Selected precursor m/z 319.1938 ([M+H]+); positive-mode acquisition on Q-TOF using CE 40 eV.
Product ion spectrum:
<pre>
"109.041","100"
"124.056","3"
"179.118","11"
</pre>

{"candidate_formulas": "C14H24F2N4O2 (-0.7 ppm), C17H23FN4O (+2.9 ppm), C12H26N6O2S (+8.6 ppm); 18 CHNOPSFCl formulas within 10 ppm", "formula": "C17H23FN4O", "smiles": "CCC(CC)n1ncc(C(=O)NC(C)c2ccc(F)cn2)c1C"}
